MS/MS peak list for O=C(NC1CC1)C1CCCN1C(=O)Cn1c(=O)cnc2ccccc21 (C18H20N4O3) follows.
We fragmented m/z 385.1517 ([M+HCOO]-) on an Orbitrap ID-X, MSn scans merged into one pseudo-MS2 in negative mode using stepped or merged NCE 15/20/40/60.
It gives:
41.0144 3 / 41.9984 16 / 44.9977 33 / 92.0504 3 / 102.0350 7 / 117.0459 40 / 129.0458 7 / 130.0538 3 / 131.0614 30 / 145.0406 91 / 147.0560 2 / 153.1031 10 / 159.0561 88 / 185.0354 11 / 339.1457 100
